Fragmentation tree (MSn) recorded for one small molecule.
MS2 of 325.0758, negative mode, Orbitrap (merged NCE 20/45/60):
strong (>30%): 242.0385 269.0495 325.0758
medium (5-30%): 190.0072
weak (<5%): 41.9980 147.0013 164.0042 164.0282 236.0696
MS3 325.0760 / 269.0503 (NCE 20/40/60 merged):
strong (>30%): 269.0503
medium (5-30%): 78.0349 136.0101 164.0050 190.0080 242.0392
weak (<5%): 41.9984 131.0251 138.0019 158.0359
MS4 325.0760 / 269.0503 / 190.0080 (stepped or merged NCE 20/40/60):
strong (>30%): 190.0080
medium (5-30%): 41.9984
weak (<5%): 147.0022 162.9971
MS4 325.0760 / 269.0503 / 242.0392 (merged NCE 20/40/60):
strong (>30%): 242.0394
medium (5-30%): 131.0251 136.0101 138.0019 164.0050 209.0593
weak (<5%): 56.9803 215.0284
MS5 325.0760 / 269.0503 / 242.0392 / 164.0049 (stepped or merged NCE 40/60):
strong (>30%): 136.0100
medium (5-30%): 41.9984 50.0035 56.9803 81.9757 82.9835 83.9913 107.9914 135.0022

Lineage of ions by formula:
C16H13N4O2S-, minus C3H4O gives C13H9N4OS-, minus C5H5N gives C8H4N3OS-
C16H13N4O2S-, minus C3H4O gives C13H9N4OS-, minus CHN gives C12H8N3OS-
Question: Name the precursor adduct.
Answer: [M-H]-
Question: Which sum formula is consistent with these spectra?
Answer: C16H14N4O2S
Question: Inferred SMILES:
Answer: CCC(=O)Nc1nc2ccc(NC(=O)c3cccnc3)cc2s1
